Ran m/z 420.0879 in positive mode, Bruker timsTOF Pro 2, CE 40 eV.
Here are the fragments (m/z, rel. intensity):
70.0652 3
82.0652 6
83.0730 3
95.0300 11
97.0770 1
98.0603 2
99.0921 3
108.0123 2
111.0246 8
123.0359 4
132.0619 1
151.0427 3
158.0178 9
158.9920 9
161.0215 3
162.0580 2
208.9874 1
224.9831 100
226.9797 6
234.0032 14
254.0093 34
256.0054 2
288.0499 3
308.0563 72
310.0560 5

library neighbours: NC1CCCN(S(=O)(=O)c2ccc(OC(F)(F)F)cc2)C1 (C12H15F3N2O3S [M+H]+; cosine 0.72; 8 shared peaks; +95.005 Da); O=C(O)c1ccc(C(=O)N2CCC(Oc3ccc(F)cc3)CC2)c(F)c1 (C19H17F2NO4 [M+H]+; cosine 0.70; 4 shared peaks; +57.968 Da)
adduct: [M+NH4]+
formula: C13H17F3N2O5S2
smiles: CS(=O)(=O)NC1CCCN(S(=O)(=O)c2ccccc2OC(F)(F)F)C1
